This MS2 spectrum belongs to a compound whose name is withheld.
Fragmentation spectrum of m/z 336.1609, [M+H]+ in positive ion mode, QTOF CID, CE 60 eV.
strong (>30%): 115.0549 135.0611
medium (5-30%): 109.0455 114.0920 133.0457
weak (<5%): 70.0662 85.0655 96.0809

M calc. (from [M+H]+): 336.1609 - 1.0073 = 335.1536 Da
Formula: C18H22FNO4, +1.0 ppm, RDBE 8 (one of 41 candidates at 10 ppm).
Identify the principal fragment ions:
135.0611 C9H8F+, loss of C9H15NO4
133.0457 C9H6F+, loss of C9H17NO4
114.0920 C6H12NO+, loss of C12H11FO3
109.0455 C7H6F+, loss of C11H17NO4; fluorobenzyl
These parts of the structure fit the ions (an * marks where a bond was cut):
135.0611 *C1CCc2cc(F)ccc21
133.0457 *C1CCc2cc(F)ccc21
114.0920 *CN(*)CC1CCCO1
109.0455 *Cc1cc(F)ccc1*
What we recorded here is 3-[1-(5-fluoro-2,3-dihydro-1H-inden-1-yl)-N-[(oxolan-2-yl)methyl]formamido]propanoic acid, with formula C18H22FNO4 and SMILES O=C(O)CCN(CC1CCCO1)C(=O)C1CCc2cc(F)ccc21.
